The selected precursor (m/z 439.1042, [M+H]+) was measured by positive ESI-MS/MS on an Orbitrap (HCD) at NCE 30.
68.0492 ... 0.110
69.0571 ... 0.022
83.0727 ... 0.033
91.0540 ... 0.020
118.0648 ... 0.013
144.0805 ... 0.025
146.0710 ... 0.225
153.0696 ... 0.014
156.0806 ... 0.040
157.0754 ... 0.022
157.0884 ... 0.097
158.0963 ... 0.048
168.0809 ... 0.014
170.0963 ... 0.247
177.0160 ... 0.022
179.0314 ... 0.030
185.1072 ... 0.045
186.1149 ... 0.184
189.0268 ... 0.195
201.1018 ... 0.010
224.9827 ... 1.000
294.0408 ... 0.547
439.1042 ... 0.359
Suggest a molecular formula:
C19H17F3N4O3S
Which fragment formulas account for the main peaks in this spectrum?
294.0408 C11H11F3NO3S+; 224.9827 C7H4F3O3S+; 185.1072 C12H13N2+; 146.0710 C8H8N3+; 68.0492 C4H6N+
What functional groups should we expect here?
sulfonamide, benzene ring, pyrrolidine, trifluoromethyl
Deduced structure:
O=S(=O)(c1ccc(OC(F)(F)F)cc1)N1CCC(n2cc(-c3ccccc3)nn2)C1
